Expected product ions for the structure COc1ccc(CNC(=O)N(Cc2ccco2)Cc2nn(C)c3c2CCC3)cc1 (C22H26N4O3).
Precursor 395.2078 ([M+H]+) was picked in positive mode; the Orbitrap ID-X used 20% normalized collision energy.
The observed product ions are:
81.0333 / 3 C5H5O+
121.0644 / 14 C8H9O+
135.0914 / 63 C8H11N2+
164.1180 / 4 C9H14N3+
203.1177 / 5 C12H15N2O+
215.1179 / 11 C13H15N2O+
232.1443 / 100 C13H18N3O+
